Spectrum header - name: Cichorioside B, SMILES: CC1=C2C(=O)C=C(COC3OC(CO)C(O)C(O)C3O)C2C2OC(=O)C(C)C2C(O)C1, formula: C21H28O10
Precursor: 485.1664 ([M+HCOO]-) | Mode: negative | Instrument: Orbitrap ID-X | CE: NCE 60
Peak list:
59.014 | 100 C2H3O2-; 215.107 | 80 C14H15O2-; 197.097 | 63 C14H13O-; 44.998 | 60 CHO2-; 71.014 | 40 C3H3O2-; 200.084 | 30 C13H12O2-; 89.024 | 20 C3H5O3-; 101.024 | 12 C4H5O3-
